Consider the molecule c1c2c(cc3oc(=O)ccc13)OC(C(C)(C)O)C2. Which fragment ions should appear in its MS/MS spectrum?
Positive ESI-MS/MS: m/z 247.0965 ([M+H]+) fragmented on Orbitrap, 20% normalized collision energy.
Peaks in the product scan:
247.0963:100[C14H15O4+] 187.0014:31 229.0858:12[C14H13O3+] 168.9908:5 175.0388:4[C10H7O3+]
